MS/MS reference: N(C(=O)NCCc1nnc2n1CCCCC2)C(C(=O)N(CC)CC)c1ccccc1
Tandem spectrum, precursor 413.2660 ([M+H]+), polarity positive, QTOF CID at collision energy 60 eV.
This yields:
+++ [30-100%]: 207.1248	164.1191. ++ [5-30%]: 122.0722	162.1285	109.0643	151.1113	108.0565	165.0778.
CCS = 201.4
